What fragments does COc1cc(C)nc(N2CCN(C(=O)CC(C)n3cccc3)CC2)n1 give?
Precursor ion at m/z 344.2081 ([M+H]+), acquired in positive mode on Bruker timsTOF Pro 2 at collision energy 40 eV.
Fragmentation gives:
Ion m/z:
78.0344,94.0659,123.0561,140.0826,166.0984,192.1136,193.1102,209.1406,235.1194,277.1653
Abund:
0.04,1.00,0.03,0.06,0.61,0.09,0.07,0.29,0.21,0.03
annotation:
C5H4N+,C6H8N+,C6H7N2O+,C6H10N3O+,C8H12N3O+,C10H14N3O+,C9H13N4O+,C10H17N4O+,C11H15N4O2+,C14H21N4O2+
